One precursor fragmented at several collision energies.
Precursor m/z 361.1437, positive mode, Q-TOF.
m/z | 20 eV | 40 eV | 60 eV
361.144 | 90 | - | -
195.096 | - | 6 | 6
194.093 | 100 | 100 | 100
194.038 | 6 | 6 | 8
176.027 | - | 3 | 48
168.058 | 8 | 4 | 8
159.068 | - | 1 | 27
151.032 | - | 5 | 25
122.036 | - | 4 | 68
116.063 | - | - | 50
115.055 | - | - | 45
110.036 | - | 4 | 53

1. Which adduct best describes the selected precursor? [M+H]+
2. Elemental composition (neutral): C18H21ClN4O2
3. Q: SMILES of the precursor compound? n1(CC2CCOC2)nccc1NC(=O)N1CCc2c(Cl)cccc2C1
